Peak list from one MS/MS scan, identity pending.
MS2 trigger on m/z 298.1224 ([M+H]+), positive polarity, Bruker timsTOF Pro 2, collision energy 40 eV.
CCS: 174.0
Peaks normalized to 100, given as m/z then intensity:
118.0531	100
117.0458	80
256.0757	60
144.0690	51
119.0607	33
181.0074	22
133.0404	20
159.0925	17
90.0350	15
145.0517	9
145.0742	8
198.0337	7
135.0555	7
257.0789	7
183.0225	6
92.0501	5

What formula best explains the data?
C13H19N3O3S
Elucidated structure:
CC(O)CNS(=O)(=O)c1ccc2c(cnn2C(C)C)c1
